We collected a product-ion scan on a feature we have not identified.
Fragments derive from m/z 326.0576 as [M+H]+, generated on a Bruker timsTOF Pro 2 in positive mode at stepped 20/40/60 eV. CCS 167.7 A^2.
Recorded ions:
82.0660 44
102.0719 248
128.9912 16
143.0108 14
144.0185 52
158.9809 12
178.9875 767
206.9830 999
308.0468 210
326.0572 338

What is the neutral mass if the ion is [M+H]+? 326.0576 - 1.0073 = 325.0503 Da.
83 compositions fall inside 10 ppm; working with C13H12ClF4NO2 (+3.2 ppm; RDBE 6).
The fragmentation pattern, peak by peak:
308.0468 C13H11ClF4NO+, loss of water (H2O)
178.9875 C7H3ClF3+, loss of C6H10FNO2
144.0185 C7H3F3+, loss of C6H10ClFNO2
102.0719 C5H9FN+, loss of C8H4ClF3O2
82.0660 C5H8N+, loss of C8H5ClF4O2
Fragment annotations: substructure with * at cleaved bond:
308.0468 *CC1CC(F)CN1C(=O)c1ccc(Cl)c(C(F)(F)F)c1
178.9875 *c1ccc(Cl)c(C(F)(F)F)c1
144.0185 *c1ccc(*)c(C(F)(F)F)c1
102.0719 *CC1CC(F)CN1*
Structure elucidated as O=C(c1ccc(Cl)c(C(F)(F)F)c1)N1CC(F)CC1CO; its formula is C13H12ClF4NO2.
